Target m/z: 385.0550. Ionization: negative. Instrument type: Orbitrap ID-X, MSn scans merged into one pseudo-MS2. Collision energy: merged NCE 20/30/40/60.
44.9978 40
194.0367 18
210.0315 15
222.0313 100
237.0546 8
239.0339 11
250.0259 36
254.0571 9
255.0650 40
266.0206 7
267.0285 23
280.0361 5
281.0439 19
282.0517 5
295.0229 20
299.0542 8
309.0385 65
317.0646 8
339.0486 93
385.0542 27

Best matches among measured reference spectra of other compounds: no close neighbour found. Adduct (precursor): [M+HCOO]-. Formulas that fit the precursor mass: C11H14F6O3S (0.0 ppm), C14H14ClFN4OS (+2.1 ppm), C12H16ClF2N2O3P (+3.8 ppm), C18H12O7 (-4.4 ppm), C14H8F4N4O2 (-4.5 ppm); 61 CHNOPSFCl formulas within 5 ppm. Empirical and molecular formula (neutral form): C18H12O7. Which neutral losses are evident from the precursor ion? CH2O2 (formic acid from the adduct) to 339.0486. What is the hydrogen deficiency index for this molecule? 13. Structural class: Benzopyrans / 1-benzopyrans. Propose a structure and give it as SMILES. O1c2cc3oc4cccc(O)c4c(=O)c3c(OC)c2C2(O)C=COC12. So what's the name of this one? Austocystin I.
